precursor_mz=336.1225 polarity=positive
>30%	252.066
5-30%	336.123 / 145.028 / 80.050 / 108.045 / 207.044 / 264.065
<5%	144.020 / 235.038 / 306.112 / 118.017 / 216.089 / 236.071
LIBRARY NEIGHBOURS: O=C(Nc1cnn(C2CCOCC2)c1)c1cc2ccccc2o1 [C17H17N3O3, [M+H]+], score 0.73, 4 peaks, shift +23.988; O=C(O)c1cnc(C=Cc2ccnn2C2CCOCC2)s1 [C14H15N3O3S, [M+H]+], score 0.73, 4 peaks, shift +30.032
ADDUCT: [M+H]+
NEUTRAL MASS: 335.1149
FORMULA: C15H18ClN5O2
FRAGMENTS: 264.065 C11H11ClN5O+, 252.066 C10H11ClN5O+, 145.028 C9H5O2+, 108.045 C6H6NO+, 80.050 C5H6N+
GROUPS: pyridine; pyrimidine; aryl chloride
SMILES: Nc1ncnc(NCc2ccnc(OC3CCOCC3)c2)c1Cl
INSTRUMENT: Bruker timsTOF Pro 2
COLLISION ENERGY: stepped 20/40/60 eV
CCS: 192.1
